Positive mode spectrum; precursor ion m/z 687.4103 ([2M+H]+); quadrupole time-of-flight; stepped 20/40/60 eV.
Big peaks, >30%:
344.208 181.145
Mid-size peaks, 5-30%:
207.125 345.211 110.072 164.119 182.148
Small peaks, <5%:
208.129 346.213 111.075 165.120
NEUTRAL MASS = 343.2008
FORMULA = C18H25N5O2
PRECURSOR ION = C36H51N10O4+
SMILES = CC(C)C(NC(=O)NCCOc1ccccc1)c1nnc2n1CCC2
